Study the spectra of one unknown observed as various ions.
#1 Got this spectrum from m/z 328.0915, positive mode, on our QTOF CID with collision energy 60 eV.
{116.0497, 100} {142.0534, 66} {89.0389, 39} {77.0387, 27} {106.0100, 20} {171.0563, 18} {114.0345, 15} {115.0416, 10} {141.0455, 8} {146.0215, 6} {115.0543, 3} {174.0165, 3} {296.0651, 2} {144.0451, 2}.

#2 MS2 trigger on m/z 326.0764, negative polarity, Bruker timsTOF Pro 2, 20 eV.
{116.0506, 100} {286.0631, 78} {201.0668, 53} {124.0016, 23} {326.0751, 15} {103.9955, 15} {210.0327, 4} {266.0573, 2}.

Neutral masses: 327.0842 from 328.0915 as [M+H]+; 327.0837 from 326.0764 as [M-H]-.
Which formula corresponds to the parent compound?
C14H12F3N3O3
Formula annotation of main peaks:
from the [M-H]- precursor, 286.0631 C14H9FN3O3-, 210.0327 C8H5FN3O3-, 201.0668 C11H9N2O2-, 124.0016 C3HF3NO-, 103.9955 C3F2NO-
Putative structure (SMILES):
c1cccc(-n2nc(C(=O)OC)cc2C(=O)NCC(F)(F)F)c1
